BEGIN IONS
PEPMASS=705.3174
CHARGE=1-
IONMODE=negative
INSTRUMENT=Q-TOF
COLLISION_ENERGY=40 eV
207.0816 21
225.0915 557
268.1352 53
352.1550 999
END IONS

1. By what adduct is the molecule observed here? [2M-H]-
2. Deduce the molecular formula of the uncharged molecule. C21H23NO4
3. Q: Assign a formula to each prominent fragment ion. 352.1550 C21H22NO4-, 268.1352 C17H18NO2-
4. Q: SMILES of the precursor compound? O=C(O)CC1CN(C(=O)c2ccccc2CCc2ccccc2)CCO1
